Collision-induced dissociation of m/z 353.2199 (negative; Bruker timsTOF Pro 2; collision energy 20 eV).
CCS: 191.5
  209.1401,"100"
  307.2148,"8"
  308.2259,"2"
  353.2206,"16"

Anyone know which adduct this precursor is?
[M+HCOO]-
Predicted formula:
C16H28N4O2
Major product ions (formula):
307.2148 C16H27N4O2-; 209.1401 C10H17N4O-
Degrees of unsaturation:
5
Which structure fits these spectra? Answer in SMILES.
Cc1nn(C)c(C)c1CCCNC(=O)NCCC1(O)CCC1
